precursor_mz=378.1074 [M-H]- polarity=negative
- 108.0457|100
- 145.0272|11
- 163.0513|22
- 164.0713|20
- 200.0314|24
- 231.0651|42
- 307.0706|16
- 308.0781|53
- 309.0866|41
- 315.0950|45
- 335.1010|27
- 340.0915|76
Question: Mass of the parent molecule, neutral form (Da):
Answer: 379.1144
Question: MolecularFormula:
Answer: C18H16F3N3O3
Question: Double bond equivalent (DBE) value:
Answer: 11
Question: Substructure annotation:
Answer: amide; lactam; benzene ring; pyridine; piperazine; trifluoromethyl
Question: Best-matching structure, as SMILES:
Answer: Cc1cc(C(=O)N2CCNC(=O)C2c2ccc(C(F)(F)F)cc2)cc(O)n1
Question: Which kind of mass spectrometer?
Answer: Bruker timsTOF Pro 2
Question: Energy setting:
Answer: 40 eV
Question: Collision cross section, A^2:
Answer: 192.1
